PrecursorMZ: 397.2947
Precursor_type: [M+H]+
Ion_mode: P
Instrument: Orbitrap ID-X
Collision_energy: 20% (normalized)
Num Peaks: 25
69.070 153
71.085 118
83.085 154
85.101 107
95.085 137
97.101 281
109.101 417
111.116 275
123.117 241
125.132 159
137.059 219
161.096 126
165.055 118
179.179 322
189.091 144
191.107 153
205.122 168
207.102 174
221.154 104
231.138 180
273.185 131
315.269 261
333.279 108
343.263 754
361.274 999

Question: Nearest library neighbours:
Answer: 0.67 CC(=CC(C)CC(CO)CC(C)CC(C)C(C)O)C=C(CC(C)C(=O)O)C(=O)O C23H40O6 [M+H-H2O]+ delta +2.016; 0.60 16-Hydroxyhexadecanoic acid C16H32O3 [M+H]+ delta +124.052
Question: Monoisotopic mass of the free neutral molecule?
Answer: 396.2876
Question: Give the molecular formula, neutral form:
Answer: C23H40O5
Question: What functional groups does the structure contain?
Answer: carboxylic acid; alcohol
Question: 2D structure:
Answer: O=C(O)C(=CC(C)=CC(C)CC(CO)CC(C)CC(C)CC)CC(C)C(=O)O
Question: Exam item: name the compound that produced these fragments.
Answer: Radiclonic acid
